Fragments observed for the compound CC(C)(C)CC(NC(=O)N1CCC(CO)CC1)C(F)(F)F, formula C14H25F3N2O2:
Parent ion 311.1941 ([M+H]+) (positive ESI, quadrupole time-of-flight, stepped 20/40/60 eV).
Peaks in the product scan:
above 30% of base peak: 116.107 [C6H14NO+]; 311.194 [C14H26F3N2O2+]. 5-30%: 98.097 [C6H12N+]; 142.087 [C7H12NO2+].
CCS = 170.6
